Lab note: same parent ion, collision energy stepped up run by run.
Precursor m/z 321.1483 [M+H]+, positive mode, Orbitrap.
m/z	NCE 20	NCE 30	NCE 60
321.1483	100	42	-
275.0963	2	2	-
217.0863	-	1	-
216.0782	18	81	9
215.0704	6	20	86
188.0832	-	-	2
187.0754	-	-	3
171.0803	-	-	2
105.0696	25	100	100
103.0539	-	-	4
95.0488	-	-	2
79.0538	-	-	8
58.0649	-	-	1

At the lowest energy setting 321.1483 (C21H21O3+) is the base peak; at the highest, 105.0696 (C8H9+) is.
1. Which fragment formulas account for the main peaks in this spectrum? 216.0782 C13H12O3+, 215.0704 C13H11O3+, 105.0696 C8H9+
2. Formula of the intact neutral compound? C21H20O3
3. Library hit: 7-methyl-9-[(3-methylbenzyl)oxy]-2,3-dihydrocyclopenta[c]chromen-4(1H)-one
4. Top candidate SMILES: Cc1cccc(COc2cc(C)cc3oc(=O)c4c(c23)CCC4)c1
